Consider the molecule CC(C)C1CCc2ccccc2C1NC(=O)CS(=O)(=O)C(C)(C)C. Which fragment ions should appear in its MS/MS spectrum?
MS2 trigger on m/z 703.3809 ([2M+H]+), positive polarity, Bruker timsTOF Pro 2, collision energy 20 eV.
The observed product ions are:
TALL: m/z 352.1950 [C19H30NO3S+] / 180.0695 [C6H14NO3S+]
MEDIUM: m/z 173.1330 [C13H17+] / 124.0073 [C2H6NO3S+]
SHORT: m/z 117.0701 [C9H9+]
Collision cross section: 263.8
